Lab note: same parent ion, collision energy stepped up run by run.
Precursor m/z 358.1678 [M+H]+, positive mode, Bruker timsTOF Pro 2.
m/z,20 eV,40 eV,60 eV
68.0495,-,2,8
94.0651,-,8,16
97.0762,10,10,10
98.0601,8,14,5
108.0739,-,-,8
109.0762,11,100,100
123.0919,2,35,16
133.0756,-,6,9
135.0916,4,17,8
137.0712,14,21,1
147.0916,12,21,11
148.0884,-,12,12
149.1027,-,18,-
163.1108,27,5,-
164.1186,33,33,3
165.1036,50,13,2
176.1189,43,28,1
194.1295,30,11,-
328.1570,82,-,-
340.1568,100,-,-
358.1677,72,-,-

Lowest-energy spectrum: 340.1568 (C18H19FN5O+) on top. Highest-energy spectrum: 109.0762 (C6H9N2+) on top.
Q: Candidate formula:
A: C18H20FN5O2
Q: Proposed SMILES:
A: Cc1nn(C)cc1C1OCCC1NCc1nc(-c2ccc(F)cc2)no1
